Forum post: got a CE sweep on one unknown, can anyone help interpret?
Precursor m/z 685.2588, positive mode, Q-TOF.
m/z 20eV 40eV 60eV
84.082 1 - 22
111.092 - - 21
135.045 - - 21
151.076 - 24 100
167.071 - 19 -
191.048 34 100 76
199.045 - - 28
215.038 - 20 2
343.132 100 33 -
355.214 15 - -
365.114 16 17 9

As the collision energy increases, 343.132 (C15H23N2O5S+) gives way to 151.076 (C9H11O2+) as the dominant ion.
ADDUCT: [2M+H]+
FRAGMENTS: 343.132 C15H23N2O5S+; 191.048 C6H11N2O3S+; 151.076 C9H11O2+; 135.045 C8H7O2+; 111.092 C6H11N2+; 84.082 C5H10N+
FORMULA: C15H22N2O5S
SMILES: N1CCCCC(NS(=O)(=O)c2cc(OC)c(OC)cc2C)C1=O
